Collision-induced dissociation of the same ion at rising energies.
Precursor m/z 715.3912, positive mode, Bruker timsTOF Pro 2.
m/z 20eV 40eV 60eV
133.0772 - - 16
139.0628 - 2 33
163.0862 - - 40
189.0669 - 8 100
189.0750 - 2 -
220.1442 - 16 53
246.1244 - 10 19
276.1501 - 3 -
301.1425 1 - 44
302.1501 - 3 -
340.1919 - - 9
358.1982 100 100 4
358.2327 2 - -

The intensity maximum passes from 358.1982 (C17H24N7O2+) at low energy to 189.0669 (C10H9N2O2+) at high energy.
- How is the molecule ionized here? [2M+H]+
- Which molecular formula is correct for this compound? C17H23N7O2
- Structure, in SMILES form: N1(C2CC2)C(=O)CCC(C(=O)Nc2nncn2CC)C1c1nccn1C
